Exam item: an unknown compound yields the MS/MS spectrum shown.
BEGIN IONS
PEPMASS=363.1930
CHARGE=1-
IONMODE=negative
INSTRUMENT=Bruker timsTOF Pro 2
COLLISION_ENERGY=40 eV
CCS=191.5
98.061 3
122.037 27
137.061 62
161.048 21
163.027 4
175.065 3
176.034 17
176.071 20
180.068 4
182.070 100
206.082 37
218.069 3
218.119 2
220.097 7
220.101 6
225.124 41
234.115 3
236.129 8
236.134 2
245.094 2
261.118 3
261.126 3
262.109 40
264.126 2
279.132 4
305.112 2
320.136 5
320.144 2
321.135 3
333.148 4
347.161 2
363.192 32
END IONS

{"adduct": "[M-H]-", "formula": "C19H28N2O5", "smiles": "COc1cc(OC)cc(C(=O)NC(C(=O)NCC2CCCO2)C(C)C)c1", "name": "2-[(3,5-dimethoxyphenyl)formamido]-3-methyl-N-[(oxolan-2-yl)methyl]butanamide"}
